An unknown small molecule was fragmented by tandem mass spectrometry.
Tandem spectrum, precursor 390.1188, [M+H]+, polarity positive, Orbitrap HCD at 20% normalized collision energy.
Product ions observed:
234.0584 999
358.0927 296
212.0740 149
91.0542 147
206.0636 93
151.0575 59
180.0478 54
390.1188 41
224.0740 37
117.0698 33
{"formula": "C20H23NO3S2", "groups": "ester; amide; methoxy; thioether; benzene ring; thiophene", "smiles": "C1CCc2sc(NC(=O)C(C)SCc3ccccc3)c(C(=O)OC)c2C1", "name": "methyl 2-{[2-(benzylsulfanyl)propanoyl]amino}-4,5,6,7-tetrahydro-1-benzothiophene-3-carboxylate"}
